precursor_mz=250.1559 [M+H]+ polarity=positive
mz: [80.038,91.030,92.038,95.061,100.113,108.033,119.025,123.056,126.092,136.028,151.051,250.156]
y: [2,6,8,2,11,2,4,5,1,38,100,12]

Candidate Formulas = C11H24NO3P (-3.0 ppm), C13H19N3O2 (+3.6 ppm), C12H24ClNO2 (-3.7 ppm), C8H20ClN7 (+7.0 ppm); 6 CHNOPSFCl formulas within 10 ppm
Formula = C13H19N3O2
Fragments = 151.051 C7H7N2O2+; 136.028 C6H4N2O2+; 100.113 C6H14N+; 92.038 C5H4N2+; 91.030 C5H3N2+
Groups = methoxy; urea; pyridine; piperidine
Smiles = COc1ncccc1NC(=O)N1CCC(C)CC1
Instrument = Bruker timsTOF Pro 2
Collision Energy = 20/40/60 eV combined
Ccs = 162.8
